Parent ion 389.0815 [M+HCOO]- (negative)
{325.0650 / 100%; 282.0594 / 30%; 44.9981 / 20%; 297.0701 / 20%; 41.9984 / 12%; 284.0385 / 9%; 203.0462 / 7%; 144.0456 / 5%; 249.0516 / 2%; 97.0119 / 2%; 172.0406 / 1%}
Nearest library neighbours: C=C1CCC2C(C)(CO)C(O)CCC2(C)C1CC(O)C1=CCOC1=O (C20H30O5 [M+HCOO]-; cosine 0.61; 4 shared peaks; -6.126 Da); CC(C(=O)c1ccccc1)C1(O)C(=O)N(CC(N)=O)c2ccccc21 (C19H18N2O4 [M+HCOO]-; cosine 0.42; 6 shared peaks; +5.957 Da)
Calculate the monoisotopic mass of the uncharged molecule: 344.0831
Formulas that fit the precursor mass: C17H16N2O4S (+0.6 ppm), C20H13ClN4 (+1.2 ppm), C12H11F3N6O3 (-3.4 ppm); 52 CHNOPSFCl formulas within 5 ppm
Predicted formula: C17H16N2O4S
Annotate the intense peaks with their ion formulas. 325.0650 C17H13N2O3S-; 297.0701 C16H13N2O2S-; 284.0385 C15H10NO3S-; 282.0594 C16H12NO2S-; 203.0462 C10H7N2O3-; 144.0456 C9H6NO-; 41.9984 CNO-
Any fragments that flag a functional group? 41.9984 = cyanate
Total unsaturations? 11
Report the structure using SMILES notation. Cc1ccc(C(=O)CC2(O)C(=O)N(CC(N)=O)c3ccccc32)s1
Name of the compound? 2-{3-hydroxy-3-[2-(5-methylthiophen-2-yl)-2-oxoethyl]-2-oxo-2,3-dihydro-1H-indol-1-yl}acetamide
MS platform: Orbitrap ID-X
Which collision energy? NCE 15%
